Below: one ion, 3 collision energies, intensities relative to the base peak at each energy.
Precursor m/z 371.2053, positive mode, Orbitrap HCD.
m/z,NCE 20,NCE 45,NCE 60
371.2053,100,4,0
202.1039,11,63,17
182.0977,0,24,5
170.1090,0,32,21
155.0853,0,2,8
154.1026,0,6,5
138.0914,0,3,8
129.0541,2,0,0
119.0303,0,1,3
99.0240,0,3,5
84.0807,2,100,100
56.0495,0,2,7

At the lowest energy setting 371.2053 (C18H26F3N4O+) is the base peak; at the highest, 84.0807 (C5H10N+) is.
1. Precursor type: [M+H]+
2. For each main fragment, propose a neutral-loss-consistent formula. 202.1039 C10H14F2NO+; 182.0977 C10H13FNO+; 170.1090 C8H13FN3+; 84.0807 C5H10N+
3. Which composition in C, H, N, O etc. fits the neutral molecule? C18H25F3N4O
4. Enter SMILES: C1(F)(F)CC(C(=O)N2CCCC(N(C)c3ncnc(C(C)C)c3F)C2)C1
